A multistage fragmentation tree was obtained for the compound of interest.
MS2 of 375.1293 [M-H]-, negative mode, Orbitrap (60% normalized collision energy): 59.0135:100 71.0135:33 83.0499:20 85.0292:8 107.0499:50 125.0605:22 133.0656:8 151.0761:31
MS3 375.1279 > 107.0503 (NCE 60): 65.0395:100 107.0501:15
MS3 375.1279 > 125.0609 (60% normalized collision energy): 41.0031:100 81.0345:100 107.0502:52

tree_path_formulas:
C16H23O10- -(C9H16O9)-> C7H7O-
C16H23O10- -(C9H14O8)-> C7H9O2-
Formula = C16H24O10
Name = Mussaenosidic acid
Smiles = CC1(O)CCC2C(C(=O)O)=COC(OC3OC(CO)C(O)C(O)C3O)C21
Reported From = Cistanche tubulosa, Cistanche phelypaea, Utricularia australis, Scutellaria albida, among others
